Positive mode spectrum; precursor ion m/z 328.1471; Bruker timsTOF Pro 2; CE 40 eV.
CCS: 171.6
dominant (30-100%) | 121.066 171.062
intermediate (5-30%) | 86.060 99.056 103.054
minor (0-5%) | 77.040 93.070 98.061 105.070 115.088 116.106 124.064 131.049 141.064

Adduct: [M+H]+
Formula: C15H19F2N3O3
Smiles: C(=O)(NC(C)c1ccc(OC(F)F)cc1)N1CCNC(=O)CC1
